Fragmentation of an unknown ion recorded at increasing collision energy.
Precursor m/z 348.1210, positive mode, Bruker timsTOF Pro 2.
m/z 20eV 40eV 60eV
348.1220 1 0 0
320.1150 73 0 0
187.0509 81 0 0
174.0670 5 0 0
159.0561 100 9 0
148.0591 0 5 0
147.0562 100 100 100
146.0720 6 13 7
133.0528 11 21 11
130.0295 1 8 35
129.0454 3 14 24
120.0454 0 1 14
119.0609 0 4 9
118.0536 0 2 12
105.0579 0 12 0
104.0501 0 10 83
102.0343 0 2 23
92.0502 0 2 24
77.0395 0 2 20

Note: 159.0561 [C9H7N2O+] is the top peak at low CE, replaced by 147.0562 [C8H7N2O+] once the energy is high.
Determine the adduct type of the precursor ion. [M+H]+. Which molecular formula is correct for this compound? C17H13N7O2. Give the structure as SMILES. O=C(Cn1cnc2ccccc2c1=O)Nc1ccc(-n2cnnn2)cc1. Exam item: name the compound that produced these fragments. 2-(4-oxo-3,4-dihydroquinazolin-3-yl)-N-[4-(1H-1,2,3,4-tetrazol-1-yl)phenyl]acetamide.
